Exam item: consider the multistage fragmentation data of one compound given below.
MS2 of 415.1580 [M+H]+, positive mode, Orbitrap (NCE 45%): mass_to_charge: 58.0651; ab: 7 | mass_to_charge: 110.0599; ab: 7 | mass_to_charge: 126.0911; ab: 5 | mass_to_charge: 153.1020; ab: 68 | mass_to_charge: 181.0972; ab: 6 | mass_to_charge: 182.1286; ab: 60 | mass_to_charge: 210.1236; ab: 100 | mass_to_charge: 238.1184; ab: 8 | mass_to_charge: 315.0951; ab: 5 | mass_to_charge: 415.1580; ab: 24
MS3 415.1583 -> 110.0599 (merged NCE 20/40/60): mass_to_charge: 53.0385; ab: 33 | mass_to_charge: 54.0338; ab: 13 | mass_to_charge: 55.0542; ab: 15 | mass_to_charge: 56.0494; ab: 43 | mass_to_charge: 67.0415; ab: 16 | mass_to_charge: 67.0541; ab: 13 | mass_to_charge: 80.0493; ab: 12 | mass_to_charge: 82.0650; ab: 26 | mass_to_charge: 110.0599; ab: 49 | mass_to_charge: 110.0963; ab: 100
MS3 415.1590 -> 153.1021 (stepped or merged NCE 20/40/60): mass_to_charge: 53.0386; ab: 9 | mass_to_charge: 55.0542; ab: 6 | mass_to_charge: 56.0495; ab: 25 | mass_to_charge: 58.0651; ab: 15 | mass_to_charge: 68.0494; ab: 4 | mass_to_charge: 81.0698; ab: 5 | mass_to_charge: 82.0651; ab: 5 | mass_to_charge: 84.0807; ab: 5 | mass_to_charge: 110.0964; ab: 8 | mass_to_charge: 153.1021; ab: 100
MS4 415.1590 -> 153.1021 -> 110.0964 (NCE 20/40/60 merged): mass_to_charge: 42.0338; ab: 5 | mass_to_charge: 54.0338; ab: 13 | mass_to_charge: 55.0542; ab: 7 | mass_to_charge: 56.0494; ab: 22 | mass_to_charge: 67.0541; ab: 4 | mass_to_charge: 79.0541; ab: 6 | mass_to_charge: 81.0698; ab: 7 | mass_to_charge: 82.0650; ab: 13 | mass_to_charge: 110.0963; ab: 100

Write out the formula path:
C18H22F3N4O4+ -(C12H14F3N3O3)-> C6H8NO+
C18H22F3N4O4+ -(C10H9F3N2O3)-> C8H13N2O+ -(CHNO)-> C7H12N+
Q: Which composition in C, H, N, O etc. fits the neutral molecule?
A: C18H21F3N4O4
Q: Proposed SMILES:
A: O=C(CN1C(=O)NC2(CCN(CC)CC2)C1=O)Nc1ccc(OC(F)(F)F)cc1
